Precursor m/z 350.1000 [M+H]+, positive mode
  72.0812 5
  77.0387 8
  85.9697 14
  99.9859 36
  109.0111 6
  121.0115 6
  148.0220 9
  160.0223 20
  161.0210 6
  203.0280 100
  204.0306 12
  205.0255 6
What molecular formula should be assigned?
C16H19N3O2S2
Fragmentation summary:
203.0280 C10H7N2OS+, 160.0223 C9H6NS+, 99.9859 C3H2NOS+, 77.0387 C6H5+, 72.0812 C4H10N+
Note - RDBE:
9
Putative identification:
2,2-dimethyl-1-oxo-N-(3-phenyl-1,2-thiazol-5-yl)-1lambda4-thiomorpholine-4-carboxamide
Output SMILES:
CC1(C)CN(C(=O)Nc2cc(-c3ccccc3)ns2)CCS1=O
MS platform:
Bruker timsTOF Pro 2
Which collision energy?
60 eV
Collision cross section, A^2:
184.9
